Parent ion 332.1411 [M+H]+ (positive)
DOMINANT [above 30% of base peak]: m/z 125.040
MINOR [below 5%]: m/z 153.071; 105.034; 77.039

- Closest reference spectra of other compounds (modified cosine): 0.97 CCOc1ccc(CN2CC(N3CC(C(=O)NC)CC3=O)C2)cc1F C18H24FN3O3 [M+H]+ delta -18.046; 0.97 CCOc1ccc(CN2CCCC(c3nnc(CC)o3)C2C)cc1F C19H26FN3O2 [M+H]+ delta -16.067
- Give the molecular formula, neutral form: C17H18FN3O3
- Formula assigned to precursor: C17H19FN3O3+
- Determine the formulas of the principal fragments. 153.071 C9H10FO+, 125.040 C7H6FO+, 105.034 C7H5O+
- Enter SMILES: c1cc(CNC(=O)c2cc(=O)[nH]c(C3CC3)n2)cc(F)c1OCC
- MS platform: Bruker timsTOF Pro 2
- Energy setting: 40 eV
- Collision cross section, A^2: 188.7
